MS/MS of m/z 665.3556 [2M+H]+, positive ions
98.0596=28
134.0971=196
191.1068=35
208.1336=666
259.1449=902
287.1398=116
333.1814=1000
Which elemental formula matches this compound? C18H24N2O4
Identify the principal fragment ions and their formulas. 333.1814 C18H25N2O4+, 287.1398 C16H19N2O3+, 259.1449 C15H19N2O2+, 208.1336 C12H18NO2+, 134.0971 C9H12N+
Which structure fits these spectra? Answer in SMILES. CCOC(=O)C(Cc1ccc(C)cc1)NC(=O)C1CCCC(=O)N1
MS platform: Bruker timsTOF Pro 2
Which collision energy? 40 eV
Collision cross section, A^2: 247.8
